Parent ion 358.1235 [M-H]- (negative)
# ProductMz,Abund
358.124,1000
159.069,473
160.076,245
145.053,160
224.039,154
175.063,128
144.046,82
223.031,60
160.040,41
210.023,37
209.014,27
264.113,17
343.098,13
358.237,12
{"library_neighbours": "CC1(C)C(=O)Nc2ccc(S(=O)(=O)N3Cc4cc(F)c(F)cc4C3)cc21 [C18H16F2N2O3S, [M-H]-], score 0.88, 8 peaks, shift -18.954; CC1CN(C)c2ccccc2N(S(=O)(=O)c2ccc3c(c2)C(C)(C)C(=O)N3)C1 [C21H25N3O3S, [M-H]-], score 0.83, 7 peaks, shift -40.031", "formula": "C18H21N3O3S", "smiles": "CN(C)c1ccccc1NS(=O)(=O)c1ccc2c(c1)C(C)(C)C(=O)N2", "name": "N-[2-(dimethylamino)phenyl]-3,3-dimethyl-2-oxo-2,3-dihydro-1H-indole-5-sulfonamide", "instrument": "Bruker timsTOF Pro 2", "collision_energy": "20/40/60 eV combined", "ccs": "185.2"}
